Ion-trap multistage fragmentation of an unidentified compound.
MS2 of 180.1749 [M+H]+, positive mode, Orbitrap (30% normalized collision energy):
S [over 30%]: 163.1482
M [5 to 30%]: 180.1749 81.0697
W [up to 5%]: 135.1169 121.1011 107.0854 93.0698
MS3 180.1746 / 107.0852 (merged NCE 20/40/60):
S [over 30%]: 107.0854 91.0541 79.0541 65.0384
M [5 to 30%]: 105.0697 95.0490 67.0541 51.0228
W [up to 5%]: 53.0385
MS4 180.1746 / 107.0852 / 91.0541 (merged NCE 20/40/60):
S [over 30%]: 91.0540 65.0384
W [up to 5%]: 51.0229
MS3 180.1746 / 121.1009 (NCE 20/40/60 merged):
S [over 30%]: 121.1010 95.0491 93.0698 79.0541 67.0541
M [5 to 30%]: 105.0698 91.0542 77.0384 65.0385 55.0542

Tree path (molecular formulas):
C12H22N+, minus C4H11N gives C8H11+, minus CH4 gives C7H7+
C12H22N+, minus C3H9N gives C9H13+
Q: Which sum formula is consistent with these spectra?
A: C12H21N
Q: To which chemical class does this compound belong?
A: Organonitrogen compounds / Amines
Q: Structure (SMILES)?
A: CC(N)C12CC3CC(CC(C3)C1)C2
Q: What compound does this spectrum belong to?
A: rimantadine
